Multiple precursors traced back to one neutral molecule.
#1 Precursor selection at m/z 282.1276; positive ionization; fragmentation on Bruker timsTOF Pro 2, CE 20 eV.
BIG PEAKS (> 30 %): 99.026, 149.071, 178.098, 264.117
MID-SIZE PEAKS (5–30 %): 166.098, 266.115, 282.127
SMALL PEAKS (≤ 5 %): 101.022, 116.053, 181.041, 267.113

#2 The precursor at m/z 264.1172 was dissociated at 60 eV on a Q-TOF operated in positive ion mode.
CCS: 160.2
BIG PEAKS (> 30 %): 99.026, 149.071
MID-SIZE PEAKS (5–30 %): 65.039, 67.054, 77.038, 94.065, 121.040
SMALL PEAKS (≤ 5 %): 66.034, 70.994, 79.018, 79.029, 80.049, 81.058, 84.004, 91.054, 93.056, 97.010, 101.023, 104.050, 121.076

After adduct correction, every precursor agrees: 281.1203 from 282.1276 as [M+H]+, 281.1205 from 264.1172 as [M+H-H2O]+.
Composition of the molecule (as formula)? C13H19N3O2S. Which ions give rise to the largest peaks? from the [M+H-H2O]+ precursor, 149.071 C8H9N2O+, 121.040 C6H5N2O+, 99.026 C5H7S+, 67.054 C5H7+, 65.039 C5H5+. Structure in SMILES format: O=C(NCC1(O)CCSC1)c1[nH]nc2c1CCCC2.
